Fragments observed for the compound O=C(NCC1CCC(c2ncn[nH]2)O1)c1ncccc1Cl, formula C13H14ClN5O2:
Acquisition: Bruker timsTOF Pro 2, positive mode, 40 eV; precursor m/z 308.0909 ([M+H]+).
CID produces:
W, ≤ 5 %: 120.0567,169.0172 [C7H6ClN2O+]. M, 5–30 %: 80.0505 [C5H6N+],92.0505,96.0565 [C4H6N3+],107.0614,110.0722 [C5H8N3+],122.0724,124.0878 [C6H10N3+],157.0168 [C6H6ClN2O+]. S, > 30 %: 98.0358 [C3H4N3O+],108.0568,111.9958 [C5H3ClN+],134.0722,139.9907 [C6H3ClNO+],152.0828.
